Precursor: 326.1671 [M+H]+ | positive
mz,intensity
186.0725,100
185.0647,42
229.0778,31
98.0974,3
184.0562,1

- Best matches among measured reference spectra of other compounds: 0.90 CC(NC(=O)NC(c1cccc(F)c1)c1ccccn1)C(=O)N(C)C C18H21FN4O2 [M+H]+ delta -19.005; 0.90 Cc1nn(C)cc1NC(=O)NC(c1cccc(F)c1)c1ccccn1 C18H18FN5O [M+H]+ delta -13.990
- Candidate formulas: C19H20FN3O (+2.4 ppm), C15H26ClF2NO2 (-6.7 ppm), C15H29Cl2NO2 (+7.0 ppm), C14H29ClNO3P (+7.6 ppm), C16H24FN3OS (-8.0 ppm); 30 CHNOPSFCl formulas within 10 ppm
- Top-ranked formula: C19H20FN3O
- What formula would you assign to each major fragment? 229.0778 C13H10FN2O+, 186.0725 C12H9FN+, 185.0647 C12H8FN+
- Best-matching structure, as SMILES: C=CCN(CC=C)C(=O)NC(c1ccc(F)cc1)c1ccccn1
- Annotated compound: 1-[(4-fluorophenyl)(pyridin-2-yl)methyl]-3,3-bis(prop-2-en-1-yl)urea
- Instrument: Bruker timsTOF Pro 2
- CE: 20/40/60 eV combined
- Collision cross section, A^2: 176.2
